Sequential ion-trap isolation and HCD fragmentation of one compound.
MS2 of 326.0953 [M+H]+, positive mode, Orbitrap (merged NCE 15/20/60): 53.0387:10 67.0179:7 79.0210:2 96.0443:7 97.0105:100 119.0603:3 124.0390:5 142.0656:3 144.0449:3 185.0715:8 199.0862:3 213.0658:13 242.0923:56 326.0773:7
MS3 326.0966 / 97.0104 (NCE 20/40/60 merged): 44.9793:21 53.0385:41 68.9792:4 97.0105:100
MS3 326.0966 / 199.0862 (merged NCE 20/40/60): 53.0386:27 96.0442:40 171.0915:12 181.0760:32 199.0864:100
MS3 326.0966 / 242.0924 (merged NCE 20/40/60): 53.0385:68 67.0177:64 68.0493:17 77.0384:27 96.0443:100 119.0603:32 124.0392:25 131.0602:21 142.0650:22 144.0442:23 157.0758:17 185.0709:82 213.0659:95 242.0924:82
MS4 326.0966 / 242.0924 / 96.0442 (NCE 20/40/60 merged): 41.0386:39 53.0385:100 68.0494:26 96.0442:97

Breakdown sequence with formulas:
C17H16N3O2S+, minus C12H11N3O2 gives C5H5S+
C17H16N3O2S+, minus C5H5NOS gives C12H11N2O+
C17H16N3O2S+, minus C4H4S gives C13H12N3O2+, minus C8H6N2O gives C5H6NO+
1. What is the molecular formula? C17H15N3O2S
2. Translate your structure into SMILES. c1cccc(-c2noc(C3CC(=O)N(Cc4cccs4)C3)n2)c1
